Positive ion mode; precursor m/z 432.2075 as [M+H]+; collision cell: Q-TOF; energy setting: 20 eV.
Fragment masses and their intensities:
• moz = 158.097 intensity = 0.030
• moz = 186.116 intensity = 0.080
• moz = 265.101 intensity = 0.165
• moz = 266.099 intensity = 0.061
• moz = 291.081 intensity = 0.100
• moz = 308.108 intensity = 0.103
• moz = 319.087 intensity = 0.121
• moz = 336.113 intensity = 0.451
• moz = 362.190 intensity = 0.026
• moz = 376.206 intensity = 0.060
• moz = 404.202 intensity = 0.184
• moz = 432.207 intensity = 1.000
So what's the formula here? C21H29N5O3S. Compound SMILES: Cc1c(C(=O)NC2CCC(C)CC2)nnn1-c1cccc2c1CCN(S(C)(=O)=O)C2.
